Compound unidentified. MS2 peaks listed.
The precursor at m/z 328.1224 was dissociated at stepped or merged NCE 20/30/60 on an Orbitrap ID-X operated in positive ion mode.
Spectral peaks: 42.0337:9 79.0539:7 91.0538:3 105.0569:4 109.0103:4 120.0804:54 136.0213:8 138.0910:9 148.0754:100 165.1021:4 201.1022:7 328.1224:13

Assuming [M+H]+, subtracting the adduct gives 328.1224 - 1.0073 = 327.1151 Da for the neutral.
Within 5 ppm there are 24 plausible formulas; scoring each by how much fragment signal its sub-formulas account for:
C16H17N5OS -0.8 ppm, 100%
C13H15F2N5O3 +2.5 ppm, 94%
C15H21NO5S +3.3 ppm, 95%
C18H18ClN3O +3.9 ppm, 94%
C13H18FN5O2S -4.3 ppm, 100%
Tie-break: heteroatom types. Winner C16H17N5OS (-0.8 ppm, RDBE 11); runner-up C13H18FN5O2S needs more element kinds.
Identify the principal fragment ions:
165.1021 C9H13N2O+, loss of C7H5N3S
148.0754 C9H10NO+, loss of C7H8N4S
120.0804 C8H10N+, loss of C8H8N4OS
79.0539 C6H7+, loss of C10H11N5OS
42.0337 C2H4N+, loss of C14H14N4OS
Substructure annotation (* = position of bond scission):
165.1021 *NC(=O)c1cccc(N(C)C)c1
148.0754 *C(=O)c1cccc(N(C)C)c1
120.0804 *c1cccc(N(C)C)c1
79.0539 *c1cccc(*)c1
Hence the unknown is CN(C)c1cccc(C(=O)NCc2cn(-c3ccsc3)nn2)c1, corresponding to C16H17N5OS.
